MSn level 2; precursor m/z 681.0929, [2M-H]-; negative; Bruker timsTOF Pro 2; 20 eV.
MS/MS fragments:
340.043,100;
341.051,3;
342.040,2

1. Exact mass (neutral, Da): 341.0504
2. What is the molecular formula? C13H15N3O4S2
3. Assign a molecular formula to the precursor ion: C26H29N6O8S4-
